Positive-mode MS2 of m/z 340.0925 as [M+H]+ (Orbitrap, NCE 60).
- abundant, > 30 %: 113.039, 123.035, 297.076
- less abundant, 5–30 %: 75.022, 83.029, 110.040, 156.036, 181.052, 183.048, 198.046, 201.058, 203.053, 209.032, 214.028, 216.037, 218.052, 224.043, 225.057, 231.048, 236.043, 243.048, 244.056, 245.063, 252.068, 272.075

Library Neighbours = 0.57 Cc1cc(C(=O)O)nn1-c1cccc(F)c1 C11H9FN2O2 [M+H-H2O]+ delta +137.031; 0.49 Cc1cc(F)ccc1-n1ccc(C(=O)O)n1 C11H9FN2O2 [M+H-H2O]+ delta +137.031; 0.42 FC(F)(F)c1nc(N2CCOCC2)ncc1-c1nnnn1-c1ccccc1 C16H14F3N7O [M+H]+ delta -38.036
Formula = C13H9F4N7
Fragments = 244.056 C7H5F3N7+; 156.036 C6H4F2N3+; 75.022 C6H3+
Smiles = CNc1ncc(-c2nnnn2-c2ccc(F)cc2)c(C(F)(F)F)n1
Name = N-[5-[1-(4-fluorophenyl)-1H-tetraazol-5-yl]-4-(trifluoromethyl)-2-pyrimidinyl]-N-methylamine
